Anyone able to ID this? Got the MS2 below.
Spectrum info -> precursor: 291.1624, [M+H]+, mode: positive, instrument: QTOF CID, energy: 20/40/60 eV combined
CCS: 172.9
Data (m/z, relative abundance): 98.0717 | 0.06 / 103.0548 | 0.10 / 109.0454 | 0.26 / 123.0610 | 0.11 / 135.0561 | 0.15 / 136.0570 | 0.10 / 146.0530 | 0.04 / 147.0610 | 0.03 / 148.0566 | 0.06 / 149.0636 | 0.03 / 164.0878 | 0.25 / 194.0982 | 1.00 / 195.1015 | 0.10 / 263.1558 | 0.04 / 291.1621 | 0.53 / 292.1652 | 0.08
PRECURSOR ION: C15H20FN4O+
FORMULA: C15H19FN4O
RDBE: 8
GROUPS: tertiary amine, benzene ring, morpholine, aryl fluoride
SMILES: CCn1nncc1CN1CCOC(c2ccc(F)cc2)C1
